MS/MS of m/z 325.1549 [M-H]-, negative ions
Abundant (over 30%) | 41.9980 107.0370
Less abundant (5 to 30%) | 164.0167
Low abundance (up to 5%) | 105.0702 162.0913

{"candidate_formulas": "C14H22F4N2O2 (+1.3 ppm), C19H22N2O3 (-2.7 ppm), C10H24FN6O3P (-3.0 ppm); 19 CHNOPSFCl formulas within 5 ppm", "formula": "C19H22N2O3", "precursor_ion": "C19H21N2O3-", "smiles": "c1cc(NC(=O)NCC2(O)Cc3ccccc3C2)ccc1OCC", "instrument": "Orbitrap ID-X", "collision_energy": "60% (normalized)"}
